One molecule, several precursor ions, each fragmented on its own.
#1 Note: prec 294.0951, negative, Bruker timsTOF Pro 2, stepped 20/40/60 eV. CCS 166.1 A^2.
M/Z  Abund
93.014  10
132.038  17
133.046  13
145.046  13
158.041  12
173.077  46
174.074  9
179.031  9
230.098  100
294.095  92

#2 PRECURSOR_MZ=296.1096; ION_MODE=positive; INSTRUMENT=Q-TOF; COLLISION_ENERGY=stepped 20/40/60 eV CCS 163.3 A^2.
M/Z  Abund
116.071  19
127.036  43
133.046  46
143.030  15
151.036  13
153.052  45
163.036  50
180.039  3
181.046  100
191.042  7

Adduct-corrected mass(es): 295.1024 from 294.0951 as [M-H]-; 295.1023 from 296.1096 as [M+H]+.
Formula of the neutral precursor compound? C15H15F2NO3
Annotate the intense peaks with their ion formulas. from the [M-H]- precursor, 230.098 C14H13FNO-; 145.046 C10H6F-; 133.046 C9H6F-; 132.038 C9H5F-; 93.014 C6H2F-
In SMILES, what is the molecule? O=C(O)CN(C(=O)C1CC1c1ccc(F)cc1F)C1CC1
What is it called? 2-{N-cyclopropyl-1-[2-(2,4-difluorophenyl)cyclopropyl]formamido}acetic acid
